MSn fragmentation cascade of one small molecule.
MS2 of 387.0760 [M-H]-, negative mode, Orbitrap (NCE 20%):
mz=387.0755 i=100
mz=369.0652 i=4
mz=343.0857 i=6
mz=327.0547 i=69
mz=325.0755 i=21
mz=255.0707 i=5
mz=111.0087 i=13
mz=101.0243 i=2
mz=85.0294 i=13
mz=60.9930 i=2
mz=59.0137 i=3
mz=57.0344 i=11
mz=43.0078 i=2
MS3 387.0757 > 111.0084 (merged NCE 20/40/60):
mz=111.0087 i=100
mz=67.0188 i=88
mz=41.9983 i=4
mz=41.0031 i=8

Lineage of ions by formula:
C18H21Cl2O5- -(C13H18Cl2O2)-> C5H3O3-
1. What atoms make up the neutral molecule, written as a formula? C18H22Cl2O5
2. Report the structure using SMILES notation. O=C(O)CC1(O)CC(CCCCCCc2ccc(Cl)cc2Cl)OC1=O
